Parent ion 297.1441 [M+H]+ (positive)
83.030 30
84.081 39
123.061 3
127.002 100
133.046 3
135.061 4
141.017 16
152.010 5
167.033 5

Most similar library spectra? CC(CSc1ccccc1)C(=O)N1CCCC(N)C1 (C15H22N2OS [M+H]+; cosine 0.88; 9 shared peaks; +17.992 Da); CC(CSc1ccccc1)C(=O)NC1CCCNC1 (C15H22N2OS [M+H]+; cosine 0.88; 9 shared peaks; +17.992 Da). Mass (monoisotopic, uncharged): 296.1359. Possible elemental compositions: C8H21N6O4P (+2.1 ppm), C15H21FN2OS (+3.2 ppm), C12H25FN2OS2 (-8.1 ppm); 29 CHNOPSFCl formulas within 10 ppm. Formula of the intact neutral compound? C15H21FN2OS. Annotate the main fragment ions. 141.017 C7H6FS+, 127.002 C6H4FS+, 84.081 C5H10N+. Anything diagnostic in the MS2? 84.081 = tetrahydropyridinium (piperidine type). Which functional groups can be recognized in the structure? amide; secondary amine; thioether; benzene ring; piperidine; aryl fluoride. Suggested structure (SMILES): CC(CSc1ccc(F)cc1)C(=O)NC1CCCNC1. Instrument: Bruker timsTOF Pro 2. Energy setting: 60 eV.
